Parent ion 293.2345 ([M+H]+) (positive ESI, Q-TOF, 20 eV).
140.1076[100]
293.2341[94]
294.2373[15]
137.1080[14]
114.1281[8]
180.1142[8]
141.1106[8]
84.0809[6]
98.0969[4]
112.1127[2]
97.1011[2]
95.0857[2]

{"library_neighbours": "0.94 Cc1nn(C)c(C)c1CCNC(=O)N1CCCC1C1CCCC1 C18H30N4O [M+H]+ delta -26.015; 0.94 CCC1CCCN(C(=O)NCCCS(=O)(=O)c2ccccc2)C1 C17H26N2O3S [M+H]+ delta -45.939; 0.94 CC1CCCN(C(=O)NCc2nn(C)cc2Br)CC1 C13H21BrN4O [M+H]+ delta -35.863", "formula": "C16H28N4O", "fragments": "180.1142 C9H14N3O+; 140.1076 C8H14NO+; 137.1080 C8H13N2+; 114.1281 C7H16N+; 98.0969 C6H12N+; 84.0809 C5H10N+", "smiles": "Cc1nn(C)c(C)c1CCNC(=O)N1CCCC1C(C)C"}
